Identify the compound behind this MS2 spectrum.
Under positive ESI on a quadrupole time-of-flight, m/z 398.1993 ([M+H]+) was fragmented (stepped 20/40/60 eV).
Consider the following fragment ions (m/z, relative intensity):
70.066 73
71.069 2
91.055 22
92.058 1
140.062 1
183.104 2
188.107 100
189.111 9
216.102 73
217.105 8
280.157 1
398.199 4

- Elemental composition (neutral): C21H24FN5O2
- Molecular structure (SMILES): c1(CC(=O)N2CCCC2C(=O)N2CCN(c3ncc(F)cn3)CC2)ccccc1
- Title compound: 1-{2-[4-(5-fluoropyrimidin-2-yl)piperazine-1-carbonyl]pyrrolidin-1-yl}-2-phenylethan-1-one
